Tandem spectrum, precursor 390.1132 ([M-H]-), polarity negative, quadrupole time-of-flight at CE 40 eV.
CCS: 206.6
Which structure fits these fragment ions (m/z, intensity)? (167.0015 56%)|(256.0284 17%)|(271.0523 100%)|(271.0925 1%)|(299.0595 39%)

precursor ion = C21H17ClN5O-
fragments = 256.0284 C13H7ClN3O-, 167.0015 C7H4ClN2O-
formula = C21H18ClN5O
rdbe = 15
groups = amide; aniline nitrogen; benzene ring; aryl chloride
name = N-[4-(benzylamino)-3-chlorophenyl]-1-methyl-1H-1,2,3-benzotriazole-5-carboxamide
smiles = C(=O)(Nc1ccc(NCc2ccccc2)c(Cl)c1)c1ccc2c(c1)nnn2C
